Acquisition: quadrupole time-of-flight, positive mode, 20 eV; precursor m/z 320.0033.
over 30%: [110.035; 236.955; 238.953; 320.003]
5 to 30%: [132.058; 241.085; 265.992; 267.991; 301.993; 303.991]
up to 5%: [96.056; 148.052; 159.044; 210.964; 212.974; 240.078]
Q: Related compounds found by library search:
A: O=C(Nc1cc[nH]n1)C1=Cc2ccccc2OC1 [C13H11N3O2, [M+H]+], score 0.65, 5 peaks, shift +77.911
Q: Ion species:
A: [M+H]+
Q: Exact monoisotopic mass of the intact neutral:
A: 318.9956
Q: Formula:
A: C13H10BrN3O2
Q: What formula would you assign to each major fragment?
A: 301.993 C13H9BrN3O+; 236.955 C10H6BrO2+; 110.035 C4H4N3O+
Q: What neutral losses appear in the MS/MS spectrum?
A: H2O (water) to 301.993
Q: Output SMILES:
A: O=C(Nc1cc[nH]n1)C1=Cc2cc(Br)ccc2OC1
